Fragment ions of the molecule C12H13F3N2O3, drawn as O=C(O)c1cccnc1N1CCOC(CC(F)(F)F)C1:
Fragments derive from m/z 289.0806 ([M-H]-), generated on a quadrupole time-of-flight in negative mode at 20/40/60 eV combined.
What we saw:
Faint: 117.047 143.061 225.085
Moderate: 105.016 161.072 185.073 289.082
Intense: 94.030
